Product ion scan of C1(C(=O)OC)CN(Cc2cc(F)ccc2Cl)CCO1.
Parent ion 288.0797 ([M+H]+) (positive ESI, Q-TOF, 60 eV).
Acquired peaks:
143.006:999 "C7H5ClF+", 123.001:24, 116.991:144, 108.037:228 "C7H5F+", 107.030:371 "C7H4F+", 83.030:75
Collision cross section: 161.2
